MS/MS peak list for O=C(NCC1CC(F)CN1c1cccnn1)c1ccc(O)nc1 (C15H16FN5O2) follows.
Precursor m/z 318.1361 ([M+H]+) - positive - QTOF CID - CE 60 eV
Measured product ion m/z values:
strong (>30%): 94.0290 122.0243 160.0877 180.0940
medium (5-30%): 80.0500 82.0654 120.0579 132.0563
weak (<5%): 81.0475 93.0447 96.0560 108.0558 119.0606 133.0764 134.0724
